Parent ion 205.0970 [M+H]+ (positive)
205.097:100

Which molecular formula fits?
C11H12N2O2
Instrument:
Orbitrap ID-X
Collision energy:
NCE 20%
